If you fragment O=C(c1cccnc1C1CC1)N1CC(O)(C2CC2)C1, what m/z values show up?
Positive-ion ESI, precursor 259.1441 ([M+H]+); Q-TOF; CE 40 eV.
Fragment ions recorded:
(91.055, 28%) (117.058, 49%) (118.066, 72%) (130.066, 6%) (146.061, 100%) (160.064, 9%)
(175.087, 7%)
Ion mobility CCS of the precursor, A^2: 163.4
